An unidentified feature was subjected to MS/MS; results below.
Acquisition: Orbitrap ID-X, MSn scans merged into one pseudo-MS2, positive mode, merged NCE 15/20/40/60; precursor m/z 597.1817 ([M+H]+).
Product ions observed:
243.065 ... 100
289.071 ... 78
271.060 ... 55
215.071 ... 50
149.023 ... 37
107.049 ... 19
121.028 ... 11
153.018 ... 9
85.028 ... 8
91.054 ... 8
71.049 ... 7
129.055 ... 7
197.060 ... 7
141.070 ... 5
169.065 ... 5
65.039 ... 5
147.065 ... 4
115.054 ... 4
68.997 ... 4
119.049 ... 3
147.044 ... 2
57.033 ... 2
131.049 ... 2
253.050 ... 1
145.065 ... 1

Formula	C27H32O15
Smiles	CC1OC(OCC2OC(Oc3cc(O)cc4c3C(=O)C(O)(Cc3ccc(O)cc3)O4)C(O)C(O)C2O)C(O)C(O)C1O
